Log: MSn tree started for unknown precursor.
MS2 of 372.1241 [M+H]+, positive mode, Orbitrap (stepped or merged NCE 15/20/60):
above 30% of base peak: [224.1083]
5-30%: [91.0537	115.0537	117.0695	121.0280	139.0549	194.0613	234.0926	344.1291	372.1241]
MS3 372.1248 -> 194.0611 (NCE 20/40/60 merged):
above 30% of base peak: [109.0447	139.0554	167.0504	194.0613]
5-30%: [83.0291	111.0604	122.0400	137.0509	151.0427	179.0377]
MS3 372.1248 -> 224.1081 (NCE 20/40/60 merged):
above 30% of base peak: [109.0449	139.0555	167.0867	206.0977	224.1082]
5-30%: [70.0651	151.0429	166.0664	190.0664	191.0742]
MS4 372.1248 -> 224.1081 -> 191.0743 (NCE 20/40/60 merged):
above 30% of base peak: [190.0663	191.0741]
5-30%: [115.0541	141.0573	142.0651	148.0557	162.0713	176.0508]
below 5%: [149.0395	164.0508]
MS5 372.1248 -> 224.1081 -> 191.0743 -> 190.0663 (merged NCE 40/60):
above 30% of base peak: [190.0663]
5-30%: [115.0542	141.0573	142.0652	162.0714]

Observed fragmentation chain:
C20H19FNO5+ -(C10H10O3)-> C10H9FNO2+
C20H19FNO5+ -(C8H4O3)-> C12H15FNO2+ -(CH5O)-> C11H10FNO+ -(H)-> C11H9FNO+
Proposed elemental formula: C20H18FNO5
Translate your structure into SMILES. CCC1Oc2ccccc2C(=O)N(CC(=O)c2cc(F)ccc2OC)C1=O
